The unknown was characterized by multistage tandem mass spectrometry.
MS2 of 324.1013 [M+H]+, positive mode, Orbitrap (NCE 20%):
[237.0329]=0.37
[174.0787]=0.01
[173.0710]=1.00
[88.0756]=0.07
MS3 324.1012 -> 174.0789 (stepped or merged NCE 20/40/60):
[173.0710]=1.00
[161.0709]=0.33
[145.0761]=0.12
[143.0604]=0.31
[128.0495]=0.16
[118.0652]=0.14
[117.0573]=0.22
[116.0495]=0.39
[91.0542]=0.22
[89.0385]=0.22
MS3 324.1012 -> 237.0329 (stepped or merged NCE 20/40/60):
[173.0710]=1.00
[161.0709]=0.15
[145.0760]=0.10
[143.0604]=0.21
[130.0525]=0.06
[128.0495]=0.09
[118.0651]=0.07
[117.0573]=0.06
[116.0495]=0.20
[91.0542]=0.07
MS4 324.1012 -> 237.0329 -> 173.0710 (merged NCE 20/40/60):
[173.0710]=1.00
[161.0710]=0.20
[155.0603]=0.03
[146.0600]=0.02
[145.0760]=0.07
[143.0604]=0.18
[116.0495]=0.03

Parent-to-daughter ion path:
C14H18N3O4S+ -(C4H8NO3S)-> C10H10N2O+
C14H18N3O4S+ -(C4H9NO)-> C10H9N2O3S+ -(O2S)-> C10H9N2O+
{"formula": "C14H17N3O4S", "smiles": "COc1ccc2cccc(NS(=O)(=O)N3CCOCC3)c2n1"}
